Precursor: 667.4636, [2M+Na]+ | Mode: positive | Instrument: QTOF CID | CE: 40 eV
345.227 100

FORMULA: C17H30N4O2
FRAGMENTS: 345.227 C17H30N4NaO2+
